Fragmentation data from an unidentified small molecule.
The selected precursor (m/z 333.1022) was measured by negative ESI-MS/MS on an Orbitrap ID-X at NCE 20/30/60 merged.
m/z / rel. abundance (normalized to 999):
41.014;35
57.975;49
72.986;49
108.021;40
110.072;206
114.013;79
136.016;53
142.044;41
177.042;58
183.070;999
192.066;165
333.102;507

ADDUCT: [M-H]-
NEUTRAL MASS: 334.1100
PRECURSOR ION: C15H17N4O3S-
FORMULA: C15H18N4O3S
GROUPS: amide, phenol, methoxy, benzene ring, piperazine
SMILES: COc1ccc(C(=O)N2CCN(c3nnc(C)s3)CC2)c(O)c1
